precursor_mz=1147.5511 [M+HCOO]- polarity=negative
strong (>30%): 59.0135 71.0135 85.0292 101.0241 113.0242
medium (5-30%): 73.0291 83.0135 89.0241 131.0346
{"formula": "C54H86O23", "fragments": "113.0242 C5H5O3-, 101.0241 C4H5O3-, 89.0241 C3H5O3-, 85.0292 C4H5O2-, 83.0135 C4H3O2-, 73.0291 C3H5O2-, 71.0135 C3H3O2-, 59.0135 C2H3O2-", "class": "Prenol lipids / Triterpenoids", "smiles": "C=C(C)C(C)C1OC23CC4(CO2)C(CCC2C5(C)CCC(OC6OCC(O)C(OC7OC(CO)C(O)C(OC8OCC(O)C(O)C8O)C7O)C6OC6OC(CO)C(O)C6O)C(C)(C)C5CCC24C)C3C(C)(O)C1OC(C)=O", "instrument": "Orbitrap ID-X", "collision_energy": "merged NCE 15/20/60"}
